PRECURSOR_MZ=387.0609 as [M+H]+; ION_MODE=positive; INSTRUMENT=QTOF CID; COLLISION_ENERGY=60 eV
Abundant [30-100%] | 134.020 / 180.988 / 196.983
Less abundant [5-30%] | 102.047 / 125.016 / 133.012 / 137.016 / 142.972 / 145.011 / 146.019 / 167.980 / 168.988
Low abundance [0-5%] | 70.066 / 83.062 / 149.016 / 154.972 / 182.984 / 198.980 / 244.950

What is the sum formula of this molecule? C16H19ClN2O3S2. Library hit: 5-chloro-2-methyl-N-(1-propanoylpyrrolidin-3-yl)-1-benzothiophene-3-sulfonamide. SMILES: CCC(=O)N1CCC(NS(=O)(=O)c2c(C)sc3ccc(Cl)cc23)C1.
